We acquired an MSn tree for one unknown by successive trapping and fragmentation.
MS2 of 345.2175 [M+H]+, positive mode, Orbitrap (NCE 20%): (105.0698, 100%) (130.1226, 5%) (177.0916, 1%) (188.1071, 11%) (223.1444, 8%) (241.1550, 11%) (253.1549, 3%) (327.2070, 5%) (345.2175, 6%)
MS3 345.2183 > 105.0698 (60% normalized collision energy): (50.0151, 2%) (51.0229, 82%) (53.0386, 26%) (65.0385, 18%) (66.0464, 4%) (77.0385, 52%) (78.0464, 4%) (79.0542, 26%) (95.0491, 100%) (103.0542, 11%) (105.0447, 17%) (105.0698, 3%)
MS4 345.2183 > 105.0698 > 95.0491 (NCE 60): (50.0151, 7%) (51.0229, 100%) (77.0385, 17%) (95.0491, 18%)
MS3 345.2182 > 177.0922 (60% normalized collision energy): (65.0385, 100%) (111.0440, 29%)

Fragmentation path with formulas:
C20H29N2O3+ -(C12H20N2O3)-> C8H9+
C20H29N2O3+ -(C9H16N2O)-> C11H13O2+
Question: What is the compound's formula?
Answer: C20H28N2O3
Question: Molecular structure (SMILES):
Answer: Cc1ccc(CN2C(=O)CCC2C(=O)N2CCCC2CC(C)O)cc1
